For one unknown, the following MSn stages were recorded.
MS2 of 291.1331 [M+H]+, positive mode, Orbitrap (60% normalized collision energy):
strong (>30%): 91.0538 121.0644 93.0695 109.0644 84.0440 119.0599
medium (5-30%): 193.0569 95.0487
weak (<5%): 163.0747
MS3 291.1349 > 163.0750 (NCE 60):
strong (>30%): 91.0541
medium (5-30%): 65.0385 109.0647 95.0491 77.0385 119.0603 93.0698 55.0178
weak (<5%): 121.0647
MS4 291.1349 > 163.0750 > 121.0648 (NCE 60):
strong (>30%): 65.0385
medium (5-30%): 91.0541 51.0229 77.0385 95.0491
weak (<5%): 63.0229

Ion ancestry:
C15H19N2O4+ -(C5H8N2O2)-> C10H11O2+ -(C2H2O)-> C8H9O+
Formula	C15H18N2O4
Smiles	Cc1ccc(OCCC(=O)NC2CCC(=O)NC2=O)cc1
